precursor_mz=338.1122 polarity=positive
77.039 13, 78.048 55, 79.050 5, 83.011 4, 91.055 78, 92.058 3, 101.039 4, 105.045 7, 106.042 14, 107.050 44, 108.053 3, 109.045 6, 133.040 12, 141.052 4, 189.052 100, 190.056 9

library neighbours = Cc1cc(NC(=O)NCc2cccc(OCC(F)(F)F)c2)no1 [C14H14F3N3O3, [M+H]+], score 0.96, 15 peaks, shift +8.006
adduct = [M+H]+
formula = C16H14F3N3O2
groups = amide, nitrile, benzene ring, trifluoromethyl
smiles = Cn1cc(C#N)cc1C(=O)NCc1cccc(OCC(F)(F)F)c1
instrument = Bruker timsTOF Pro 2
collision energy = 60 eV
ccs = 180.6
